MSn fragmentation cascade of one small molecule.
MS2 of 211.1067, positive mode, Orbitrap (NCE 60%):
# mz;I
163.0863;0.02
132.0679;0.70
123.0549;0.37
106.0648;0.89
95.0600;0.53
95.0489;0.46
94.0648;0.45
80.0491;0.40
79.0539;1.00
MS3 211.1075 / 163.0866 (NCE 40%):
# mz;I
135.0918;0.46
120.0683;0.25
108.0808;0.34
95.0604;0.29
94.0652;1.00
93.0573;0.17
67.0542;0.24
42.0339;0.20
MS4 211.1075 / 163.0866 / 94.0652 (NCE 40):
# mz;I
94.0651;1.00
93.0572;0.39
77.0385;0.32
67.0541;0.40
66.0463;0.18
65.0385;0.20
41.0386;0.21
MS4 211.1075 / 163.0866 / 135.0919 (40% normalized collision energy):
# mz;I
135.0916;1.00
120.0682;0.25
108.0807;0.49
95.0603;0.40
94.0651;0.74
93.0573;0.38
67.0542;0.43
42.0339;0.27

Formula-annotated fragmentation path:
C10H15N2O3+, minus CH4O2 gives C9H11N2O+, minus CO gives C8H11N2+
1. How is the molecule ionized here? [M+H]+
2. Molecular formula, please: C10H14N2O3
3. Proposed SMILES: Cn1cc(C(=O)O)c(C2CCOCC2)n1
